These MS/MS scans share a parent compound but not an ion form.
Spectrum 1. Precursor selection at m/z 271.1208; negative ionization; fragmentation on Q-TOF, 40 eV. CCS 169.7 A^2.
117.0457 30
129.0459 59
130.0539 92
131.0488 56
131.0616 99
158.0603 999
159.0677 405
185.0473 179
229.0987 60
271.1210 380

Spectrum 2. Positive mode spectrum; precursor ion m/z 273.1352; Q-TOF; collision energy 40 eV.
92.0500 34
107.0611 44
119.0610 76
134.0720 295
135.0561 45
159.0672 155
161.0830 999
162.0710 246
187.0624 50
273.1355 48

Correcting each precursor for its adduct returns 272.1281 from 271.1208 as [M-H]-, 272.1279 from 273.1352 as [M+H]+.
FORMULA	C14H16N4O2
FRAGMENTS	from the [M-H]- precursor, 185.0473 C9H5N4O-, 159.0677 C8H7N4-, 158.0603 C10H8NO-, 131.0488 C9H7O-, 129.0459 C8H5N2-
SMILES	O=C(Nc1ccc(-c2nnc[nH]2)cc1)C1CCOCC1
NAME	N-[4-(4H-1,2,4-triazol-3-yl)phenyl]oxane-4-carboxamide
